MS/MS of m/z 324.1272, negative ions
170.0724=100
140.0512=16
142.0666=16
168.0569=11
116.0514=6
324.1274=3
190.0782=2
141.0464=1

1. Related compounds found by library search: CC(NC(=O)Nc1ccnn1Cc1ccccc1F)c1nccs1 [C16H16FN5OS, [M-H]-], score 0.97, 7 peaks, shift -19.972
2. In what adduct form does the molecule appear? [M-H]-
3. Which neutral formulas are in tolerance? C11H21ClF5N3 (+0.2 ppm), C9H18ClF2N9 (+0.9 ppm), C17H16FN5O (+1.8 ppm), C8H19F4N5O4 (-8.7 ppm); 39 CHNOPSFCl formulas within 10 ppm
4. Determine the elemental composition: C17H16FN5O
5. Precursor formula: C17H15FN5O-
6. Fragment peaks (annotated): 170.0724 C10H8N3-; 168.0569 C10H6N3-; 142.0666 C10H8N-
7. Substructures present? urea; benzene ring; pyridine; pyrazole; aryl fluoride
8. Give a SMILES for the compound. O=C(NCc1cccnc1)Nc1ccnn1Cc1ccccc1F
9. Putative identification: 3-{1-[(2-fluorophenyl)methyl]-1H-pyrazol-5-yl}-1-[(pyridin-3-yl)methyl]urea
10. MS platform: Bruker timsTOF Pro 2
11. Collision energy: stepped 20/40/60 eV
12. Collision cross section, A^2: 177.5
